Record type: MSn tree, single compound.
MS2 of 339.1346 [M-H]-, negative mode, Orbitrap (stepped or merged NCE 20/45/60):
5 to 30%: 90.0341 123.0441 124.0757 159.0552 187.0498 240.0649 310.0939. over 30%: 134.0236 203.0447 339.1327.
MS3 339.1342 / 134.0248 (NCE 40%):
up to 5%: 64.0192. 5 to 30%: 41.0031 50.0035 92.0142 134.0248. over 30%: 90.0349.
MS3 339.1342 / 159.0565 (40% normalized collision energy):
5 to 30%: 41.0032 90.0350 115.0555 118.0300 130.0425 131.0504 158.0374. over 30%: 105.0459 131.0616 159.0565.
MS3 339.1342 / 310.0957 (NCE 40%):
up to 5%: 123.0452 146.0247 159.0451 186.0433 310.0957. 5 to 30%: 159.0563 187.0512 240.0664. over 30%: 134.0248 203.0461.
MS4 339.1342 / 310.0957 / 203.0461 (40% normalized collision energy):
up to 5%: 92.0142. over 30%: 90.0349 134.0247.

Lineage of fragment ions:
C19H19N2O4-, minus C10H12O3 gives C9H7N2O-
C19H19N2O4-, minus C2H5 gives C17H14N2O4-, minus C7H7O gives C10H7N2O3-
{"formula": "C19H20N2O4", "smiles": "CCOc1ccc(-c2n[nH]c(C)c2Oc2cccc(OC)c2)c(O)c1"}
